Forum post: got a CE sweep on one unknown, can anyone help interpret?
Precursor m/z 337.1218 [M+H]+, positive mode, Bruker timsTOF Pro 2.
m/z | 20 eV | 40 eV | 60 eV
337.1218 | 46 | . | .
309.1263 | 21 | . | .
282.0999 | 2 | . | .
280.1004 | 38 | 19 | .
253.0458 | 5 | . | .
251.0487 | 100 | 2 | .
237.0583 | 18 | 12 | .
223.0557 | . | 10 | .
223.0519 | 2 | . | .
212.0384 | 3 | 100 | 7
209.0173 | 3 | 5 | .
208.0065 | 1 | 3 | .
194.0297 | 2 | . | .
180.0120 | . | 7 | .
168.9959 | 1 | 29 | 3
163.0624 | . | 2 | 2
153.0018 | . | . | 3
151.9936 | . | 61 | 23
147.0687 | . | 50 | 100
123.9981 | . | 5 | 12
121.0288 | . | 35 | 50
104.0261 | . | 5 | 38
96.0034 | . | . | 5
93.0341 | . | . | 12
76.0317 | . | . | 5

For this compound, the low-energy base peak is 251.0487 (C11H11N2O3S+) and the high-energy base peak is 147.0687 (C9H9NO+).
FORMULA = C16H20N2O4S
SMILES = O=C1CN(C(=O)c2ccc(S(=O)(=O)C3CCCC3)cc2)CCN1
NAME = 4-[4-(cyclopentanesulfonyl)benzoyl]piperazin-2-one
